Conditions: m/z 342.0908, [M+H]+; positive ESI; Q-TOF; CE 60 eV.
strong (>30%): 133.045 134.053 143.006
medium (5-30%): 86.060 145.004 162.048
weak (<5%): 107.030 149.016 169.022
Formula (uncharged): C16H17ClFNO4
Enter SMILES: O=C(O)CC1CN(C(=O)C2CC2c2c(F)cccc2Cl)CCO1
What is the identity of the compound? 2-{4-[2-(2-chloro-6-fluorophenyl)cyclopropanecarbonyl]morpholin-2-yl}acetic acid
